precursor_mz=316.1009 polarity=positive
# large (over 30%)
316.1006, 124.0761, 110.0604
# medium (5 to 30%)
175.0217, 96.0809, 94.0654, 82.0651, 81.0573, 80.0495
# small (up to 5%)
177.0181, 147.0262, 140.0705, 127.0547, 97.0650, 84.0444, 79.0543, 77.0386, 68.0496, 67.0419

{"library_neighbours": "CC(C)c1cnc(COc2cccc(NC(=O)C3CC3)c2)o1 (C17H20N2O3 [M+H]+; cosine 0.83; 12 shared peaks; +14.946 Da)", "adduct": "[M+H]+", "neutral_mass": "315.0929", "candidate_formulas": "C17H17NO3S (+2.3 ppm), C10H17F3N3O3P (-7.4 ppm), C11H17ClF3N3O2 (-8.0 ppm), C11H22ClNO5S (+9.2 ppm), C12H21ClF2NO2P (-9.6 ppm); 50 CHNOPSFCl formulas within 10 ppm", "formula": "C17H17NO3S", "rdbe": "10", "smiles": "CC(C)c1cnc(CS(=O)(=O)c2ccc3ccccc3c2)o1", "instrument": "Bruker timsTOF Pro 2", "collision_energy": "20/40/60 eV combined", "ccs": "175.9"}
